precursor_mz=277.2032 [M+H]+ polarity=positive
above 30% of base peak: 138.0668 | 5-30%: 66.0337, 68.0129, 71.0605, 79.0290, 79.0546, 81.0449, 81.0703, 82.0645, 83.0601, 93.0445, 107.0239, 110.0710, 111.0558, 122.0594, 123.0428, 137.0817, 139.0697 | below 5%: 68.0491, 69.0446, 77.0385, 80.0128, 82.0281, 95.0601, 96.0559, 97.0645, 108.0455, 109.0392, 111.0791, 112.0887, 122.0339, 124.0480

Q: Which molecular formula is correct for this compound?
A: C15H24N4O
Q: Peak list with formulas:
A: 138.0668 C6H8N3O+, 123.0428 C5H5N3O+, 93.0445 C5H5N2+, 81.0703 C6H9+, 81.0449 C4H5N2+, 79.0546 C6H7+, 79.0290 C4H3N2+, 68.0129 C3H2NO+
Q: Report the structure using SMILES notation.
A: Cc1nn(C)c(N)c1C(=O)NC1CC1C1CCCCC1
Q: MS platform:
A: Bruker timsTOF Pro 2
Q: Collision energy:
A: 60 eV
Q: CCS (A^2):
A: 178.0
